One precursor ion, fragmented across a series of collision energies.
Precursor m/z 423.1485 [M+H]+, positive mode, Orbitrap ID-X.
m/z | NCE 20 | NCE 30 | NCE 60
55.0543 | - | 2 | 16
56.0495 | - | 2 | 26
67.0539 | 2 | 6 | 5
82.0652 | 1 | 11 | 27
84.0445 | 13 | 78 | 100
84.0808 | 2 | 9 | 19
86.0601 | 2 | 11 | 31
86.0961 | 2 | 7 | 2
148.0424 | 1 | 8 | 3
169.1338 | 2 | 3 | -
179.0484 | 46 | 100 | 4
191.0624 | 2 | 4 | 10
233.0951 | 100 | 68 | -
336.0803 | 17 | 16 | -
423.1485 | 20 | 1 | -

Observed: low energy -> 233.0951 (C9H17N2O3S+) base peak; high energy -> 84.0445 (C4H6NO+) base peak.
1. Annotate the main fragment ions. 233.0951 C9H17N2O3S+; 191.0624 C10H8FN2O+; 179.0484 C5H11N2O3S+; 86.0601 C4H8NO+; 84.0808 C5H10N+; 84.0445 C4H6NO+; 82.0652 C5H8N+; 56.0495 C3H6N+
2. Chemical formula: C19H23FN4O4S
3. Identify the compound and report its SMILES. N1(S(=O)(=O)N2CCC(COc3ccc(-c4cccc(F)c4)nn3)C2)CCOCC1
4. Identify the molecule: 4-{[3-({[6-(3-fluorophenyl)pyridazin-3-yl]oxy}methyl)pyrrolidin-1-yl]sulfonyl}morpholine
